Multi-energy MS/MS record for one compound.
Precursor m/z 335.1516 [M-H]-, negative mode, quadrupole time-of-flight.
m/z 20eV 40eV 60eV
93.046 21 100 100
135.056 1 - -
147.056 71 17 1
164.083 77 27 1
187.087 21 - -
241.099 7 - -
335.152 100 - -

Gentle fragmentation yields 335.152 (C19H19N4O2-) as the main ion, while stronger fragmentation makes 93.046 (C5H5N2-) the main ion.
Product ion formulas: 187.087 C11H11N2O-; 164.083 C8H10N3O-; 147.056 C8H7N2O-; 93.046 C5H5N2-. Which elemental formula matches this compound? C19H20N4O2. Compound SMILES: c1(NC(=O)CCNC(=O)Cn2cc(C)c3ccccc32)ccncc1. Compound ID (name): 3-[2-(3-methyl-1H-indol-1-yl)acetamido]-N-(pyridin-4-yl)propanamide.
